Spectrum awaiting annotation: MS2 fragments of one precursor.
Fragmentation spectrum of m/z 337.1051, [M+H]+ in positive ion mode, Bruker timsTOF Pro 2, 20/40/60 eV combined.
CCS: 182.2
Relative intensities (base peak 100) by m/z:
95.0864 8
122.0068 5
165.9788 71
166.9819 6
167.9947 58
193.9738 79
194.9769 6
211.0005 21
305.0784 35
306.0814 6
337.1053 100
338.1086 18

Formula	C16H20N2O2S2
Smiles	c1(-c2ncc(C(=O)NCC3(CCOC)CCC3)s2)ccsc1
